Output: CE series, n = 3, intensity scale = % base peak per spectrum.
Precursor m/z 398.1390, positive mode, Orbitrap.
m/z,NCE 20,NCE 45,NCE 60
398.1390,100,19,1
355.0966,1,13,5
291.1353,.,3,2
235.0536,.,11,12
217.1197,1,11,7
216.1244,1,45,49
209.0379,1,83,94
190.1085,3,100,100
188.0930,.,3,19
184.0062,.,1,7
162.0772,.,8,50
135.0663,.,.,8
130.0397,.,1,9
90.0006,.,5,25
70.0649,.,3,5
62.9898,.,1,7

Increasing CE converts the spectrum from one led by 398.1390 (C18H20N7O2S+) to one led by 190.1085 (C9H12N5+).
1. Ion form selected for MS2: [M+H]+
2. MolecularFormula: C18H19N7O2S
3. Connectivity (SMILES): CCn1cnc2c(N3CCN(C4=NS(=O)(=O)c5ccccc54)CC3)ncnc21
